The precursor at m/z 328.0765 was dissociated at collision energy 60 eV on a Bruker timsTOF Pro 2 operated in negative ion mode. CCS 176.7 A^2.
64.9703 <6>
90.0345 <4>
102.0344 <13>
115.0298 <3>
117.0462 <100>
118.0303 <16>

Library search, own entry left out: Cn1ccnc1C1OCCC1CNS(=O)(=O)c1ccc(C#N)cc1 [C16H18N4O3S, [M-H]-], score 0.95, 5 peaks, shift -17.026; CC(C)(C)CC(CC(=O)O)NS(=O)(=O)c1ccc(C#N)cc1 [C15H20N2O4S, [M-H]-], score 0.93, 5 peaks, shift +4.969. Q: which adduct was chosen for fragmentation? [M-H]-. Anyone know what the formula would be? C16H15N3O3S. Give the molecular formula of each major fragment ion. 118.0303 C7H4NO-, 117.0462 C7H5N2-, 102.0344 C7H4N-. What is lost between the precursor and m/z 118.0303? C9H10N2O2S. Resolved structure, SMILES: CNC(=O)c1cccc(CNS(=O)(=O)c2ccc(C#N)cc2)c1. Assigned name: 3-[(4-cyanobenzenesulfonamido)methyl]-N-methylbenzamide.
